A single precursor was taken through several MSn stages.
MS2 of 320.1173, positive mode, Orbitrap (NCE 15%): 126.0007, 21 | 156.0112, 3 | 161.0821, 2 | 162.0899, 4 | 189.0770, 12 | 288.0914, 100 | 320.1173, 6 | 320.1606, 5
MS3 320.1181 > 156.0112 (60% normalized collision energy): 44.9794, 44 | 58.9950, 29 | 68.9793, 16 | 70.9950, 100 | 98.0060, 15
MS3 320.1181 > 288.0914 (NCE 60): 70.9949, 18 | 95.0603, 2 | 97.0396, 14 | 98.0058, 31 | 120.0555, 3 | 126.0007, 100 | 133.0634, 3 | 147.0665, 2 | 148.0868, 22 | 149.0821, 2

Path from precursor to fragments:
C14H18N5O2S+ -(C8H12N4)-> C6H6NO2S+
C14H18N5O2S+ -(CH4O)-> C13H14N5OS+
Adduct: [M+H]+
Formula: C14H17N5O2S
Smiles: COCc1ncsc1C(=O)N1CCN(c2cnccn2)CC1
Name: 2-{4-[4-(methoxymethyl)-1,3-thiazole-5-carbonyl]piperazin-1-yl}pyrazine
